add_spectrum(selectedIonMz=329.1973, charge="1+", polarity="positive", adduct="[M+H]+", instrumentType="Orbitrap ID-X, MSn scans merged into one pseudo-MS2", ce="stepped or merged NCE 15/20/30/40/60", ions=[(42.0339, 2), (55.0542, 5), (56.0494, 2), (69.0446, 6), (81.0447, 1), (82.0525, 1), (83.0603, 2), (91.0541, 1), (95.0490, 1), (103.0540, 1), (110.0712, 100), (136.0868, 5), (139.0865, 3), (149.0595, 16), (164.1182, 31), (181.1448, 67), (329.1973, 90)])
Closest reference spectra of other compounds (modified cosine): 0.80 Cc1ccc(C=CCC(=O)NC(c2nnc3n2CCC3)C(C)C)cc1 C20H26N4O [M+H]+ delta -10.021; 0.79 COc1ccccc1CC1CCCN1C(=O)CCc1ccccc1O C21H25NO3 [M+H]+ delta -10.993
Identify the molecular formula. C18H24N4O2
Assigned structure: CCc1ccc(O)c(C(=O)NC2CCN(c3nccn3C)CC2)c1
